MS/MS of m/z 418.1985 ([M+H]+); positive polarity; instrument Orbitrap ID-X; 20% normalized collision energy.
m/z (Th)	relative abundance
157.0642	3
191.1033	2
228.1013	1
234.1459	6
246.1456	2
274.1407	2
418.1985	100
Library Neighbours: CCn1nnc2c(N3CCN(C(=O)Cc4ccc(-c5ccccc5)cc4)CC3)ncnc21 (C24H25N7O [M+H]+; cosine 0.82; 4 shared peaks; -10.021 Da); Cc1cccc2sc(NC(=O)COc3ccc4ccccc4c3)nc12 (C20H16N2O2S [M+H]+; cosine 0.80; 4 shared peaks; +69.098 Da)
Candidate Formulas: C22H23N7O2 (-0.2 ppm), C19H32NO7P (-1.0 ppm), C20H32ClNO6 (-1.4 ppm), C21H27F4NO3 (-3.6 ppm), C20H28N5O3P (-4.2 ppm); 56 CHNOPSFCl formulas within 5 ppm
Formula: C22H23N7O2
Rdbe: 15
Smiles: CCn1nnc2c(N3CCN(C(=O)COc4ccc5ccccc5c4)CC3)ncnc21
